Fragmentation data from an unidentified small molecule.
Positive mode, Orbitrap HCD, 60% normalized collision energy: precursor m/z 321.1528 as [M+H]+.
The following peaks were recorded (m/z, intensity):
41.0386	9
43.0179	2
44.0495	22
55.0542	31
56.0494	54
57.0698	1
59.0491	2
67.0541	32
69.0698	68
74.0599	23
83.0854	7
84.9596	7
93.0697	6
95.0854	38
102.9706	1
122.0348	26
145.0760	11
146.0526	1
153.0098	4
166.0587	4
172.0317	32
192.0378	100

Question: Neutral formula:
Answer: C13H19F3N4O2
Question: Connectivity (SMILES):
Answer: CC1(C)CC(NC(=O)Nc2ccn(CC(F)(F)F)n2)CCO1
